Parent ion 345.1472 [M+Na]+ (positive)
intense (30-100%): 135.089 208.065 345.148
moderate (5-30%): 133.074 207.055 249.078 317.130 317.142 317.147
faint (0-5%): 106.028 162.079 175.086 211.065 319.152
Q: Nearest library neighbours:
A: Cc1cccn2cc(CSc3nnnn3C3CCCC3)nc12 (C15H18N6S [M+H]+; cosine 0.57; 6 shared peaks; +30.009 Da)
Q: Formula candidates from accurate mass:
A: C14H22N6OS (+1.2 ppm), C16H22F4O2 (+7.4 ppm), C14H27FN2OS2 (+9.6 ppm); 33 CHNOPSFCl formulas within 10 ppm
Q: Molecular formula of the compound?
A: C14H22N6OS
Q: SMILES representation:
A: CCN(CC(C)C#N)C(=O)CSc1nnnn1C1CCCC1
Q: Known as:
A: N-(2-cyano-2-methylethyl)-2-[(1-cyclopentyl-1H-1,2,3,4-tetrazol-5-yl)sulfanyl]-N-ethylacetamide
Q: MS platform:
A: Bruker timsTOF Pro 2
Q: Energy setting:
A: 20/40/60 eV combined
Q: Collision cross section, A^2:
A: 179.4
